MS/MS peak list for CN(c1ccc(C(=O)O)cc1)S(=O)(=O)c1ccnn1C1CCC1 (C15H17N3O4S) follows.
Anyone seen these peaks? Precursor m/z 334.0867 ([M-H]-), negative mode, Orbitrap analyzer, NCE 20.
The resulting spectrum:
BEGIN PEAKS
67.0297 <7>
149.0478 <3>
169.0435 <35>
185.0383 <84>
226.1343 <27>
290.0962 <12>
334.0863 <100>
END PEAKS
